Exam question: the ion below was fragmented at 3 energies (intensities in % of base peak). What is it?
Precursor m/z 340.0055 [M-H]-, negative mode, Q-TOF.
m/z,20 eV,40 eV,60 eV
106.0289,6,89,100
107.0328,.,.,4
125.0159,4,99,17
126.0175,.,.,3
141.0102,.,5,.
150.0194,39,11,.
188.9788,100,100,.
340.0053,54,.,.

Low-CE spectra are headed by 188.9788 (C7H6ClO2S-); high-CE spectra are headed by 106.0289 (C6H4NO-).
Fragments: 188.9788 C7H6ClO2S-; 150.0194 C7H4NO3-; 125.0159 C7H6Cl-; 106.0289 C6H4NO-
Formula: C14H12ClNO5S
Smiles: Cc1ccc(Cl)cc1S(=O)(=O)Nc1ccc(C(=O)O)cc1O
